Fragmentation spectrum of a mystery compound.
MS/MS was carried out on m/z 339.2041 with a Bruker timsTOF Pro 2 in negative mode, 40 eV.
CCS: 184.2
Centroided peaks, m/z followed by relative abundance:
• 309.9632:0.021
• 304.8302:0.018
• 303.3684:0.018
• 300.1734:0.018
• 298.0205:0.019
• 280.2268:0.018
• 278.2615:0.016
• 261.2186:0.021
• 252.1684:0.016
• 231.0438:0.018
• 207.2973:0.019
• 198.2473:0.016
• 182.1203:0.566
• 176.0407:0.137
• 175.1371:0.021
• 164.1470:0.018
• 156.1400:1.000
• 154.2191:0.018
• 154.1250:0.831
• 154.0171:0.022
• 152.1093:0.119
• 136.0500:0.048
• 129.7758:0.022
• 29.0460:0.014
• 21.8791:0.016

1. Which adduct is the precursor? [M+HCOO]-
2. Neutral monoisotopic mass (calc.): 294.2056
3. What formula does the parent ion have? C16H27N4O4-
4. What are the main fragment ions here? 182.1203 C10H16NO2-, 156.1400 C9H18NO-, 154.1250 C9H16NO-
5. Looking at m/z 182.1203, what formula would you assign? C10H16NO2-
6. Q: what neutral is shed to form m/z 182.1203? C6H11N3O2
7. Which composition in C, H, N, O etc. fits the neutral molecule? C15H26N4O2
8. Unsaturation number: 5
9. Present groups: alcohol; urea; pyrazole
10. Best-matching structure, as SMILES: Cn1cc(CNC(=O)NC(C)(CO)C2CCCCC2)cn1
